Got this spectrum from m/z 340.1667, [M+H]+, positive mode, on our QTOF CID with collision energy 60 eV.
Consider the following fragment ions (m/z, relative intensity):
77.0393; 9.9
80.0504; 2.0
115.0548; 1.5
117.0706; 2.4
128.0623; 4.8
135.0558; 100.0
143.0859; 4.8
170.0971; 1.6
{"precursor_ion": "C19H22N3O3+", "formula": "C19H21N3O3", "smiles": "O=C(O)c1ccccc1C1CCN(C(=O)c2n[nH]c3c2CCC3)CC1"}
